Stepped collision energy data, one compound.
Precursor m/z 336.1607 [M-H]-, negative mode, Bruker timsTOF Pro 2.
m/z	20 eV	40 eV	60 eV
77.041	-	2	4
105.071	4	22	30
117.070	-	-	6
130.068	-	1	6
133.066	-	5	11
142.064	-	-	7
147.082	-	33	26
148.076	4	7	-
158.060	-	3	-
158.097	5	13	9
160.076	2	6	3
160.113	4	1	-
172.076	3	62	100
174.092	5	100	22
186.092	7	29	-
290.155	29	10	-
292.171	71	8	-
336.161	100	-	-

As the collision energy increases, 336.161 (C21H22NO3-) gives way to 172.076 (C11H10NO-) as the dominant ion.
Question: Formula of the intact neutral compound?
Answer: C21H23NO3
Question: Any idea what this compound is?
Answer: 2-[1-(3,4-dimethylbenzoyl)piperidin-4-yl]benzoic acid
Question: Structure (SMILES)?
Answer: Cc1ccc(C(=O)N2CCC(c3ccccc3C(=O)O)CC2)cc1C
